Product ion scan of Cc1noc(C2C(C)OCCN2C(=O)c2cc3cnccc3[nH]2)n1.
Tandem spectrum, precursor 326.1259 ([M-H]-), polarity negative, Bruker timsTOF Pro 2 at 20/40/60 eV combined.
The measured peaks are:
[116.037, 0.074],[117.045, 1.000] = C7H5N2-,[142.041, 0.042] = C8H4N3-,[161.036, 0.440] = C8H5N2O2-,[186.067, 0.146] = C10H8N3O-,[198.067, 0.110] = C11H8N3O-,[204.078, 0.089] = C10H10N3O2-,[212.082, 0.045] = C12H10N3O-,[230.057, 0.025],[242.093, 0.109] = C13H12N3O2-,[326.125, 0.247] = C16H16N5O3-
